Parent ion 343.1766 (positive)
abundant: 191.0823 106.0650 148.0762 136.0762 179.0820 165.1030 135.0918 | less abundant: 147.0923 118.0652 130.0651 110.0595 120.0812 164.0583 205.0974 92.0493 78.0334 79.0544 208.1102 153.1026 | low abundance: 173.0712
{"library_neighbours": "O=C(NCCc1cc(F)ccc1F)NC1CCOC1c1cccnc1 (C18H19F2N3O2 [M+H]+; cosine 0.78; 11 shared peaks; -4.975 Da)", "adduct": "[M+H]+", "neutral_mass": "342.1692", "formula": "C18H22N4O3", "fragments": "191.0823 C10H11N2O2+, 179.0820 C9H11N2O2+, 148.0762 C9H10NO+, 136.0762 C8H10NO+, 106.0650 C7H8N+", "smiles": "COc1cnccc1C(C)NC(=O)NC1CCOC1c1cccnc1", "instrument": "Bruker timsTOF Pro 2", "collision_energy": "40 eV", "ccs": "173.7"}
